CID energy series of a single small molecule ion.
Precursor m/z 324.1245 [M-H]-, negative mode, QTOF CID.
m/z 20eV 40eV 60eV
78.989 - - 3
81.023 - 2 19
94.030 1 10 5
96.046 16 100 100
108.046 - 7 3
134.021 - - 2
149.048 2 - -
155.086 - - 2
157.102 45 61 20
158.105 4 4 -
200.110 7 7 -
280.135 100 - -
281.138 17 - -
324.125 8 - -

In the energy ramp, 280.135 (C18H18NO2-) starts as the base peak and 96.046 (C5H6NO-) ends as it.
Fragments	280.135 C18H18NO2-; 157.102 C12H13-; 96.046 C5H6NO-; 94.030 C5H4NO-; 81.023 C4H3NO-
Formula	C19H19NO4
Smiles	O=C(O)c1ccc(CNC(=O)C2CC23CCCc2ccccc23)o1
